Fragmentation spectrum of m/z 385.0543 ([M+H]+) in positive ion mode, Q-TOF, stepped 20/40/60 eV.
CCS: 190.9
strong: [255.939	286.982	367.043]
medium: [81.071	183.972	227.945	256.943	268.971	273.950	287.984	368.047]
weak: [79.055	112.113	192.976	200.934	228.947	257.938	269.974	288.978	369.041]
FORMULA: C17H18Cl2N2O2S
FRAGMENTS: 367.043 C17H17Cl2N2OS+; 286.982 C11H9Cl2N2OS+; 268.971 C11H7Cl2N2S+; 255.939 C10H4Cl2NOS+; 227.945 C9H4Cl2NS+
NEUTRAL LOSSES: H2O (water) to 367.043
SMILES: Clc1cc(-c2nc(C(=O)N(C)CC3(O)CCCC3)cs2)ccc1Cl
